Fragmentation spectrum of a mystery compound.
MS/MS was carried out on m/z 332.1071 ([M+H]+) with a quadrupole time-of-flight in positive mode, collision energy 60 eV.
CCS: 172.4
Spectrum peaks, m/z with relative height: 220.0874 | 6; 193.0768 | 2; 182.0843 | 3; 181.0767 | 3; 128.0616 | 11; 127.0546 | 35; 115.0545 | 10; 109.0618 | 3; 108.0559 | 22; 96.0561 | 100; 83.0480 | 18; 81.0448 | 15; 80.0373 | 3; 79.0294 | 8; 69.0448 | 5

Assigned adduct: [M+H]+. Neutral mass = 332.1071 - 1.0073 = 331.0998 Da.
67 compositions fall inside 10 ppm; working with C16H17N3O3S (+2.3 ppm; RDBE 10).
My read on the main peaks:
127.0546 C10H7+, loss of C6H11N3O3S
108.0559 C5H6N3+, loss of C11H12O3S
96.0561 C4H6N3+, loss of C12H12O3S
81.0448 C4H5N2+, loss of C12H13NO3S
79.0294 C4H3N2+, loss of C12H15NO3S
69.0448 C3H5N2+, loss of C13H13NO3S
Assign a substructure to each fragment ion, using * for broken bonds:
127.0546 *c1cccc2ccccc12
108.0559 *CCn1ccc(N*)n1
96.0561 *Cn1ccc(N*)n1
81.0448 *Cn1ccc(*)n1
Compound: n1(CCOC)ccc(NS(=O)(=O)c2cccc3ccccc23)n1; Formula: C16H17N3O3S
